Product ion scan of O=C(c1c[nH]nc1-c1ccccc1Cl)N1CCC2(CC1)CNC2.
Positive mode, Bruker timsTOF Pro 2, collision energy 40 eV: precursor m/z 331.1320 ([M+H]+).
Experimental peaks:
• 127.1236 → 0.67,
• 128.0509 → 0.03,
• 150.0114 → 0.07,
• 162.0109 → 0.04,
• 178.0062 → 0.05,
• 205.0170 → 1.00
